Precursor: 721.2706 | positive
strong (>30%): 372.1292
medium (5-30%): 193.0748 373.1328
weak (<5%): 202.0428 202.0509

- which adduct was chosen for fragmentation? [2M+Na]+
- What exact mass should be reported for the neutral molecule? 349.1402
- Elemental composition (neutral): C18H18F3N3O
- Formula, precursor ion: C36H36F6N6NaO2+
- Major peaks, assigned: 372.1292 C18H18F3N3NaO+
- Structure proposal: CN1CC(C(=O)Nc2ncccc2-c2ccccc2)C(C(F)(F)F)C1
- Instrument: Bruker timsTOF Pro 2
- Energy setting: 60 eV
- CCS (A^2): 262.7
